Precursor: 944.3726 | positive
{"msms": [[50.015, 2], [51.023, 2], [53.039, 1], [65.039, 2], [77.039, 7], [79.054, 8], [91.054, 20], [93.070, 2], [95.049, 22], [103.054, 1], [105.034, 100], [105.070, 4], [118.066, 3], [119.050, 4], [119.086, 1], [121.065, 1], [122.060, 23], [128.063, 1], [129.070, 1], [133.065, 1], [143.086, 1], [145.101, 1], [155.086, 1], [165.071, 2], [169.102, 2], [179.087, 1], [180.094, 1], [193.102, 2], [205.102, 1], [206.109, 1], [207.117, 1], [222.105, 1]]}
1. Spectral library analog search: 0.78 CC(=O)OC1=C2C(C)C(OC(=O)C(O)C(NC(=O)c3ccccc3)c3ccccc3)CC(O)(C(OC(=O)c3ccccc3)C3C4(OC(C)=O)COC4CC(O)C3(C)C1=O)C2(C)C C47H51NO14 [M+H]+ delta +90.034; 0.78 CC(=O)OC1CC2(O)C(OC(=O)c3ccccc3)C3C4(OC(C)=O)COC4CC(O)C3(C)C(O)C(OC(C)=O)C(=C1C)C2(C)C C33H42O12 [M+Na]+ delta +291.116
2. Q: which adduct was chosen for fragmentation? [M+H]+
3. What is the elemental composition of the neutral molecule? C50H57NO17
4. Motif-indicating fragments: 105.034 = benzoyl; 91.054 = benzyl/tropylium; 77.039 = phenyl
5. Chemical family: Lipids and lipid-like molecules / Prenol lipids
6. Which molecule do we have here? 10-Deacetyl-7-xylosyl Paclitaxel
7. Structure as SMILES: CC(=O)OC12COC1CC(OC1OCC(O)C(O)C1O)C1(C)C(=O)C(O)C3=C(C)C(OC(=O)C(O)C(NC(=O)c4ccccc4)c4ccccc4)CC(O)(C(OC(=O)c4ccccc4)C21)C3(C)C
8. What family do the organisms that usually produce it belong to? Taxaceae
9. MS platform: Orbitrap ID-X
10. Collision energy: NCE 60
